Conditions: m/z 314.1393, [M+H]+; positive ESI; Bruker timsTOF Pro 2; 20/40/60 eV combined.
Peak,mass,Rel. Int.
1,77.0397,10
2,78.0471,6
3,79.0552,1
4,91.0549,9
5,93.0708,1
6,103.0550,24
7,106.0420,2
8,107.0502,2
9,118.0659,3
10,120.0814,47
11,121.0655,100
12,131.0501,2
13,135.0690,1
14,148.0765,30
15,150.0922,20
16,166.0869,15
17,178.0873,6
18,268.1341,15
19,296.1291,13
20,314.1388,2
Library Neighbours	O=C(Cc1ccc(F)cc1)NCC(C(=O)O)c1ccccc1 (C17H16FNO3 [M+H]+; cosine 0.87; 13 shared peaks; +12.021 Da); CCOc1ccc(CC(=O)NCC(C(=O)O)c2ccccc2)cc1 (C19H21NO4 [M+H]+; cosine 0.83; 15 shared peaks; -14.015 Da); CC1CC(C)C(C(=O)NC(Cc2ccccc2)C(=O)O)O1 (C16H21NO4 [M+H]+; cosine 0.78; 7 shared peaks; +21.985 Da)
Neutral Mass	313.1314
Formula	C18H19NO4
Precursor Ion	C18H20NO4+
Name	3-[2-(4-methoxyphenyl)acetamido]-2-phenylpropanoic acid
Smiles	COc1ccc(CC(=O)NCC(C(=O)O)c2ccccc2)cc1
